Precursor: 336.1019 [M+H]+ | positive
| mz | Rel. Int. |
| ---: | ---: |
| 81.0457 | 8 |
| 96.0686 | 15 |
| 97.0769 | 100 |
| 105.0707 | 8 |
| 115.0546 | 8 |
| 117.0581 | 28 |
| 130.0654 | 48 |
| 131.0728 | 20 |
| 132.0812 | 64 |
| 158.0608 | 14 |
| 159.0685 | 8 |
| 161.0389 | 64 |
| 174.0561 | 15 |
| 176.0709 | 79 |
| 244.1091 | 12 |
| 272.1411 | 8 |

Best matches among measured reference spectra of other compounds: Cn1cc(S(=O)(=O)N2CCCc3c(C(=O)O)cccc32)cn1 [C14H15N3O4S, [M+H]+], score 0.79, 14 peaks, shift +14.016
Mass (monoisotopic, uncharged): 335.0940
So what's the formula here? C15H17N3O4S
Exercise: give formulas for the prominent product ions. 176.0709 C10H10NO2+; 174.0561 C10H8NO2+; 132.0812 C9H10N+; 131.0728 C9H9N+; 130.0654 C9H8N+; 117.0581 C8H7N+; 97.0769 C5H9N2+; 96.0686 C5H8N2+
Unsaturation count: 9
Compound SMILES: c1(C)cnn(C)c1S(=O)(=O)N1CCCc2c(C(=O)O)cccc21
Instrument: Bruker timsTOF Pro 2
Energy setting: 40 eV
Collision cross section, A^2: 169.2
